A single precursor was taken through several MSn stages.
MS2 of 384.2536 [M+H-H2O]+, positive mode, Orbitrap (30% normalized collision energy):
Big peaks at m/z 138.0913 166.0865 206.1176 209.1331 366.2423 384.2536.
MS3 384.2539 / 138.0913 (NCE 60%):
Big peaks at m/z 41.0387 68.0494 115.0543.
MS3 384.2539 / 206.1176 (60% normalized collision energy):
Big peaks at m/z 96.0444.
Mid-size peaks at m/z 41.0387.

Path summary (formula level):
C24H34NO3+, minus C12H18O gives C12H16NO2+
Formula	C24H35NO4
Class	Aspochalasins
Smiles	CC1=CC2C=C(C)C(C)C3C(CC(C)C)NC(=O)C23C(=O)C=CC(O)C(O)CC1
Name	Aspochalasin D
Reported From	Aspergillus microcysticus, Aspergillus flavipes, Aspergillus neoniveus
